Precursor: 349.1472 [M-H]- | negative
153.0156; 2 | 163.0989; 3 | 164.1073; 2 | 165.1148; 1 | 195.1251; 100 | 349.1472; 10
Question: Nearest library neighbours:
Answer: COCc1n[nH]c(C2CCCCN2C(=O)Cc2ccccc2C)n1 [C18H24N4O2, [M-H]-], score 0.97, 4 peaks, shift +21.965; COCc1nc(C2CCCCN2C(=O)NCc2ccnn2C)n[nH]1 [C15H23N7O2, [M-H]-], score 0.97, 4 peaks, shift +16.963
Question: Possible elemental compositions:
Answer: C13H27N4O3PS (+0.9 ppm), C17H20F2N4O2 (-2.7 ppm), C10H20F2N10S (-4.7 ppm), C12H23F5N4S (-5.4 ppm), C17H23FN4OS (-9.1 ppm); 63 CHNOPSFCl formulas within 10 ppm
Question: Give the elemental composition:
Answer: C17H20F2N4O2
Question: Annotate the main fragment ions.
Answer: 195.1251 C9H15N4O-
Question: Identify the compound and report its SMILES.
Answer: COCc1n[nH]c(C2CCCCN2C(=O)Cc2cc(F)ccc2F)n1
Question: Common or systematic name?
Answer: 2-(2,5-difluorophenyl)-1-{2-[3-(methoxymethyl)-1H-1,2,4-triazol-5-yl]piperidin-1-yl}ethan-1-one
Question: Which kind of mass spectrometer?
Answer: Bruker timsTOF Pro 2
Question: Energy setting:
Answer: stepped 20/40/60 eV
Question: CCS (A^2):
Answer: 183.7
